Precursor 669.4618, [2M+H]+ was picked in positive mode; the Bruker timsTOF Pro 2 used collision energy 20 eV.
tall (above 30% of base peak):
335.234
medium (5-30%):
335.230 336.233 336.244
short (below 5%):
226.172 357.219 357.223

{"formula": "C19H30N2O3", "fragments": "335.234 C19H31N2O3+", "name": "methyl 3,3-dimethyl-2-[({[2-methyl-6-(propan-2-yl)phenyl]carbamoyl}methyl)amino]butanoate", "smiles": "COC(=O)C(NCC(=O)Nc1c(C)cccc1C(C)C)C(C)(C)C"}
